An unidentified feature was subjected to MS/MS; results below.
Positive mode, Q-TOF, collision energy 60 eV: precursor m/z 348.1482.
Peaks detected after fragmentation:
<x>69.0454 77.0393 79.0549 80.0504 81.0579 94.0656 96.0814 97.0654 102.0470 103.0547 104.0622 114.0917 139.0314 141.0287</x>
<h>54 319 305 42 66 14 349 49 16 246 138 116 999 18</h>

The [M+H]+ assignment implies a neutral mass of 348.1482 - 1.0073 = 347.1409 Da.
Of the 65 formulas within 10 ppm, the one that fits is C18H22ClN3O2 (+2.5 ppm, RDBE 9).
Taking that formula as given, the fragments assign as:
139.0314 C8H8Cl+, loss of C10H15N3O2
114.0917 C6H12NO+, loss of C12H11ClN2O
104.0622 C8H8+, loss of C10H15ClN3O2
103.0547 C8H7+, loss of C10H16ClN3O2
96.0814 C6H10N+, loss of C12H13ClN2O2
81.0579 C5H7N+, loss of C13H16ClN2O2
79.0549 C6H7+, loss of C12H16ClN3O2
77.0393 C6H5+, loss of C12H18ClN3O2; phenyl
69.0454 C3H5N2+, loss of C15H18ClNO2
Bond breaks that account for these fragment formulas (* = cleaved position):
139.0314 *Cc1ccc(C)cc1Cl
114.0917 *CC1CC(O)C(N*)C1
104.0622 *Cc1ccc(C)cc1*
103.0547 *Cc1ccc(C)cc1*
Hence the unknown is Cc1ccc(CC(=O)NC2CC(Cn3cccn3)CC2O)c(Cl)c1, corresponding to C18H22ClN3O2.
